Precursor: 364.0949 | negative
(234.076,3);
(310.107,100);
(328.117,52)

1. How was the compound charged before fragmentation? [M+Cl]-
2. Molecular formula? C18H19NO5
3. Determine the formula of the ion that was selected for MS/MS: C18H19ClNO5-
4. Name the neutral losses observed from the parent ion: ClH (hydrogen chloride) to 328.117
5. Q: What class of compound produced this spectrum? Phenylpropanoids and polyketides > Cinnamic acids and derivatives > Hydroxycinnamic acids and derivatives
6. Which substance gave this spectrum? N-Feruloyloctopamine
7. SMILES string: c1cc(C(O)CNC(=O)C=Cc2ccc(O)c(OC)c2)ccc1O
8. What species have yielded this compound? Solanum melongena, Caroxylon tetrandrum, Solanum tuberosum, Antidesma pentandrum and others
9. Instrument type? Orbitrap ID-X
10. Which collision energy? NCE 20
